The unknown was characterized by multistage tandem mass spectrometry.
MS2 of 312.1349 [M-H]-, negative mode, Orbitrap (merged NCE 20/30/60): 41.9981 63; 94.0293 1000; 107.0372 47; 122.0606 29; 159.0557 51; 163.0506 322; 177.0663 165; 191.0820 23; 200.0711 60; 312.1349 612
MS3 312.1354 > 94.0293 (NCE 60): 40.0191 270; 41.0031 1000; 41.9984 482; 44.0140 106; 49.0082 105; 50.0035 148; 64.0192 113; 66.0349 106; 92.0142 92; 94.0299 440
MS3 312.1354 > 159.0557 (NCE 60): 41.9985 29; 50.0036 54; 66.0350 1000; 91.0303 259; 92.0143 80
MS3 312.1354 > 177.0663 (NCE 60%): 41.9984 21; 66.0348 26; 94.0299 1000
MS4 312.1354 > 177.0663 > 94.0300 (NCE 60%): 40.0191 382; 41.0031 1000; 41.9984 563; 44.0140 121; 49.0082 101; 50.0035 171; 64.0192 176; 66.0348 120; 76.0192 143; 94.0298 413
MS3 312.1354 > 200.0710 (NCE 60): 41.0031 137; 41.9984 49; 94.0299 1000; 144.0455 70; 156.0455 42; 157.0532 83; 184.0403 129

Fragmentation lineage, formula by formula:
C17H18N3O3- -(C12H14N2O2)-> C5H4NO-
C17H18N3O3- -(C8H11NO2)-> C9H7N2O-
C17H18N3O3- -(C8H9NO)-> C9H9N2O2- -(C4H5NO)-> C5H4NO-
C17H18N3O3- -(C5H8N2O)-> C12H10NO2-
- Molecular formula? C17H19N3O3
- Structure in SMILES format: COc1cccc(N2CCN(C(=O)c3cccc(=O)[nH]3)CC2)c1
- What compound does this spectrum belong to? 6-[4-(3-methoxyphenyl)piperazine-1-carbonyl]-1,2-dihydropyridin-2-one
